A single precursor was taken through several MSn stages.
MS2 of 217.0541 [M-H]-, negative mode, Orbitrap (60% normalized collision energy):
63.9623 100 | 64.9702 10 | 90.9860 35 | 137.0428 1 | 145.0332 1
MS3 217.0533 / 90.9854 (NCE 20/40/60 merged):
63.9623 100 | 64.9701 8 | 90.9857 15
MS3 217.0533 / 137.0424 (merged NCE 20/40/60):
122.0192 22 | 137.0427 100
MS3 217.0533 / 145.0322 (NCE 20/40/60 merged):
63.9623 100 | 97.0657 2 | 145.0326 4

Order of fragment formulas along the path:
C9H13O4S-, minus C7H10O2 gives C2H3O2S-
C9H13O4S-, minus CH4O4 gives C8H9S-
C9H13O4S-, minus C3H4O2 gives C6H9O2S-
Question: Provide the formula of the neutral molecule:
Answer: C9H14O4S
Question: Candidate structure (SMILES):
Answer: O=S1(=O)C2CCC1CC(C)(C(=O)O)C2
